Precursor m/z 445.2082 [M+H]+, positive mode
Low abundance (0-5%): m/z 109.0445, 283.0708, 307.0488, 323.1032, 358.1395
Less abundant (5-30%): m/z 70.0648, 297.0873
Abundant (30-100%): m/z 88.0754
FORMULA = C22H28N4O6
PRECURSOR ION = C22H29N4O6+
FRAGMENTS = 297.0873 C16H13N2O4+; 88.0754 C4H10NO+; 70.0648 C4H8N+
CLASS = Anthracenes / Anthraquinones
GROUPS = ketone; phenol; alcohol; secondary amine; aniline nitrogen; benzene ring
NAME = mitoxantrone
SMILES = c1(O)ccc(O)c2c1C(=O)c1c(NCCNCCO)ccc(NCCNCCO)c1C2=O
INSTRUMENT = Orbitrap ID-X
COLLISION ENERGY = 30% (normalized)
